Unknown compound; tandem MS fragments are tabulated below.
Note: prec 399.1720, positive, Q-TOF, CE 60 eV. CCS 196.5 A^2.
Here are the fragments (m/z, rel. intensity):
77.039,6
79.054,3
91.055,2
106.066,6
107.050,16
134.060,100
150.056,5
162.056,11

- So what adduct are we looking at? [M+H]+
- Proposed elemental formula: C22H23FN2O4
- Elucidated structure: O=C1COc2ccccc2N1CCC(=O)N(c1cccc(F)c1)C1CCOCC1
- Known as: N-(3-fluorophenyl)-N-(oxan-4-yl)-3-(3-oxo-3,4-dihydro-2H-1,4-benzoxazin-4-yl)propanamide
